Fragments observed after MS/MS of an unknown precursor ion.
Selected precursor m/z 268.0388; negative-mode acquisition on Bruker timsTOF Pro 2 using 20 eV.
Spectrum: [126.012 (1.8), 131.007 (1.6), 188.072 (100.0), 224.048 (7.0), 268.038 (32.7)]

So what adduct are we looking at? [M-H]-. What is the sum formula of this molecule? C12H12ClNO4. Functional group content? carboxylic acid, amide, benzene ring, aryl chloride. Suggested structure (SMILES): O=C(O)c1cc(NC(=O)C2CCOC2)ccc1Cl. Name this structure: 2-chloro-5-(oxolane-3-amido)benzoic acid.
